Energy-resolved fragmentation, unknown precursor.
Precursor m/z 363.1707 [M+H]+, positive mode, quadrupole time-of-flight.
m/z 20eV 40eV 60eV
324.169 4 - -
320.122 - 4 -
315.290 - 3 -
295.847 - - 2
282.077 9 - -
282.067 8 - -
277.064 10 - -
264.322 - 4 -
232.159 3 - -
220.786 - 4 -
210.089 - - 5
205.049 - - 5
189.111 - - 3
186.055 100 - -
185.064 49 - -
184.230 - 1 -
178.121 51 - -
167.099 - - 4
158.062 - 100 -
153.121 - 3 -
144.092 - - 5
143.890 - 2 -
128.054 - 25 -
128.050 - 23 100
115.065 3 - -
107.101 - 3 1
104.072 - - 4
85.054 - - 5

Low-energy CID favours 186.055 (C11H8NO2+), whereas high-energy CID favours 128.050 (C9H6N+).
1. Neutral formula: C22H22N2O3
2. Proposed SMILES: COc1ccc2c(c1)CCCN(C(=O)Cn1ccc3ccccc3c1=O)C2
3. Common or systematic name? 2-[2-(7-methoxy-2,3,4,5-tetrahydro-1H-2-benzazepin-2-yl)-2-oxoethyl]-1,2-dihydroisoquinolin-1-one
